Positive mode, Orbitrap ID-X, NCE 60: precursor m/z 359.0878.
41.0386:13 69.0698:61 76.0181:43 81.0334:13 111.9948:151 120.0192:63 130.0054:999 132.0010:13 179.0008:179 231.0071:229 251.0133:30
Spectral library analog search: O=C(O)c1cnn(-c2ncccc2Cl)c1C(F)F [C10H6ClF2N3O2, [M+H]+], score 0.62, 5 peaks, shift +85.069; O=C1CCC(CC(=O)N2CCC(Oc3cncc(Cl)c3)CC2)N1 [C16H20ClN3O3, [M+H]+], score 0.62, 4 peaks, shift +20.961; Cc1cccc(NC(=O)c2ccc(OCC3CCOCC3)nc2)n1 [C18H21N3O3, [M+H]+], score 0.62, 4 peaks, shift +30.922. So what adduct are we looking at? [M+H]+. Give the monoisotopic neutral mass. 358.0808. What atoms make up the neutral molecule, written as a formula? C15H14ClF3N4O. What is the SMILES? C1CCCC1NC(=O)c1cnn(-c2ncccc2Cl)c1C(F)(F)F.
